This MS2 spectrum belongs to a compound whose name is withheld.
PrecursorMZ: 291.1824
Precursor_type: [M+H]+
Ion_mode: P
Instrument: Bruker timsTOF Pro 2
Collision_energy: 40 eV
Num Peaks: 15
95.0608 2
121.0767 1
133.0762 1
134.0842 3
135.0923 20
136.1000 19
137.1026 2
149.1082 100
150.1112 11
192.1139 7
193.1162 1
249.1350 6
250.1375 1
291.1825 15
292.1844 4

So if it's [M+H]+, the molecule itself is 291.1824 - 1.0073 = 290.1751 Da.
With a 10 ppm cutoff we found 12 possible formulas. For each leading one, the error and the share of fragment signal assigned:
C8H22N10S +0.6 ppm, 25%
C15H22N4O2 +2.9 ppm, 96%
C10H23ClN8 +5.9 ppm, 19%
C8H19FN10O +8.2 ppm, 90%
C10H20F2N8 -9.6 ppm, 81%
Fragment-based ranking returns C15H22N4O2; error = +2.9 ppm, RDBE = 7.
Consistent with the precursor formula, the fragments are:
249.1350 C12H17N4O2+, loss of propene (C3H6)
192.1139 C10H14N3O+, loss of C5H9NO
149.1082 C9H13N2+, loss of C6H10N2O2
136.1000 C8H12N2+, loss of C7H11N2O2
135.0923 C8H11N2+, loss of C7H12N2O2
Fragments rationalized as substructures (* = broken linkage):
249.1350 *N1CC(=O)N(CC2CCCn3cc(C)nc32)C1=O
149.1082 *CC1CCCn2cc(C)nc21
136.1000 *C1CCCn2cc(C)nc21
135.0923 *C1CCCn2cc(C)nc21
Confirmed: Cc1cn2c(n1)C(CN1C(=O)CN(C(C)C)C1=O)CCC2 (C15H22N4O2).
